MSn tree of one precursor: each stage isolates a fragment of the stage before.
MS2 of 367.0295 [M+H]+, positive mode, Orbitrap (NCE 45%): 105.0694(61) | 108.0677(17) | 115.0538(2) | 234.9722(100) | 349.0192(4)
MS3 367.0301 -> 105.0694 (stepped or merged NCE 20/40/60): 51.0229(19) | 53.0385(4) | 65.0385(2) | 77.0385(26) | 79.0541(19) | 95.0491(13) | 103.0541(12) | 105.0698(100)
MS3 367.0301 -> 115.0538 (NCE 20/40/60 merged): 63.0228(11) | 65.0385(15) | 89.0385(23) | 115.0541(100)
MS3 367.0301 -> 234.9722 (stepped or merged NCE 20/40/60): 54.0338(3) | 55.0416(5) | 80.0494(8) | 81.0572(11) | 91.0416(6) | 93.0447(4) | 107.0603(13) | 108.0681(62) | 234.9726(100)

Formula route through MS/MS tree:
C15H16IN2O+ -(C7H7IN2O)-> C8H9+
C15H16IN2O+ -(C6H9IN2O)-> C9H7+
C15H16IN2O+ -(C9H8O)-> C6H8IN2+
Q: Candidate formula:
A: C15H15IN2O
Q: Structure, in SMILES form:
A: Cc1ccccc1CC(=O)Nc1ccc(I)c(C)n1
